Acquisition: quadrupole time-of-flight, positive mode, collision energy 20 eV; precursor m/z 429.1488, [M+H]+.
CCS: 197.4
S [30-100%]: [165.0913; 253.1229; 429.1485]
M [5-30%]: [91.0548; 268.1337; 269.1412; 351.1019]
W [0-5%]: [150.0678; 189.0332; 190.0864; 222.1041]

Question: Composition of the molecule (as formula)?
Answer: C22H24N2O5S
Question: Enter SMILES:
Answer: COc1cc2c(cc1OC)CCN(S(=O)(=O)c1c(C)noc1C)C2c1ccccc1
